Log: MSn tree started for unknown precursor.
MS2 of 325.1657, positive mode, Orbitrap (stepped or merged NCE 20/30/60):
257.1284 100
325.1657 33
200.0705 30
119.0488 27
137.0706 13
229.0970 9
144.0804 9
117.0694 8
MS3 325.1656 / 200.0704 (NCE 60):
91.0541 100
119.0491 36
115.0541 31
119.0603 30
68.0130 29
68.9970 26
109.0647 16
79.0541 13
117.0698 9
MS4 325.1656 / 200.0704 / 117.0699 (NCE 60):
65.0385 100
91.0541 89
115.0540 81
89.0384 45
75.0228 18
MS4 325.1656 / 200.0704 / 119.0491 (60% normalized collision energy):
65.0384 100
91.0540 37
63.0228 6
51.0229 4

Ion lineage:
C18H21N4O2+, minus C6H11N3 gives C12H10NO2+
Question: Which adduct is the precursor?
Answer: [M+H]+
Question: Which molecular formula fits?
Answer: C18H20N4O2
Question: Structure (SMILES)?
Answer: Cc1ccc(-c2cc(CC(=O)NCCCn3ccnc3)no2)cc1
